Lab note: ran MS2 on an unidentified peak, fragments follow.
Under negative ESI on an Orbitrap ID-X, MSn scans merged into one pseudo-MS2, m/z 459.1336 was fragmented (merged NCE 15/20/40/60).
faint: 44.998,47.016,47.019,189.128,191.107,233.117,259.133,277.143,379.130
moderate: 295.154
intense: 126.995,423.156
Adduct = [M+Cl]-
Neutral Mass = 424.1653
Precursor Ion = C22H29Cl2O6-
Fragments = 423.156 C22H28ClO6-, 295.154 C16H23O5-, 259.133 C16H19O3-, 126.995 C6H4ClO-
Neutral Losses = ClH (hydrogen chloride) to 423.156
Formula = C22H29ClO6
Rdbe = 8
Class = Eicosanoids
Groups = carboxylic acid, alcohol, benzene ring, aryl chloride
Smiles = O=C(O)CCCC=CCC1C(O)CC(O)C1C=CC(O)COc1cccc(Cl)c1
Name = cloprostenol
